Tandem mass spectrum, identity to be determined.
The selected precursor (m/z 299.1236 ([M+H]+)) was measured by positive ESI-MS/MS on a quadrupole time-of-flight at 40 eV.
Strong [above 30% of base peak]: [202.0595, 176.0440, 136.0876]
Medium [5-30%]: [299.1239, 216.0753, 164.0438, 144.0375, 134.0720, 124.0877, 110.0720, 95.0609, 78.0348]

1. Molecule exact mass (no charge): 298.1154
2. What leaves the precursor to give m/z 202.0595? C4H7N3
3. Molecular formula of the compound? C12H13F3N6
4. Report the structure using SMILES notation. Cc1nnc2n1CC(Nc1nccc(C(F)(F)F)n1)CC2
